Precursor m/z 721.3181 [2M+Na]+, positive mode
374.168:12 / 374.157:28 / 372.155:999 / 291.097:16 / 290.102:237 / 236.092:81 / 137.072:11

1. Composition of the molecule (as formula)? C18H19N7O
2. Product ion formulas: 372.155 C18H19N7NaO+; 290.102 C14H13N5NaO+; 236.092 C11H11N5Na+
3. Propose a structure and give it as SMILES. n1oc(CCn2cc(C)cn2)nc1-c1ccc(-n2nc(C)cc2C)nc1
4. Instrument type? Bruker timsTOF Pro 2
5. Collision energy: 40 eV
6. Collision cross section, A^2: 263.0
